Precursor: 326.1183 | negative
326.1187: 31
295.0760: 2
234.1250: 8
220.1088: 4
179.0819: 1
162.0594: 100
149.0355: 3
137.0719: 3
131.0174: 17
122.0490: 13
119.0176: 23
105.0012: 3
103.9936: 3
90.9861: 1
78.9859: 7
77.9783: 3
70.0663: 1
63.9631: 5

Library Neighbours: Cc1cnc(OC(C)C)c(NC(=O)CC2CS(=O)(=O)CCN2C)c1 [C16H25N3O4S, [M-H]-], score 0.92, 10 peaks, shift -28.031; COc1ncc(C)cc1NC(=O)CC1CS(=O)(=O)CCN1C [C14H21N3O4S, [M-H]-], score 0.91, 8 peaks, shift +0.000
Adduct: [M-H]-
Formula: C14H21N3O4S
Precursor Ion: C14H20N3O4S-
Fragments: 234.1250 C12H16N3O2-, 162.0594 C6H12NO2S-, 131.0174 C5H7O2S-, 122.0490 C6H6N2O-, 119.0176 C4H7O2S-
Smiles: COc1ccc(NC(=O)CC2CS(=O)(=O)CCN2C)c(C)n1
Instrument: Bruker timsTOF Pro 2
Collision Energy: 20/40/60 eV combined
Ccs: 179.6
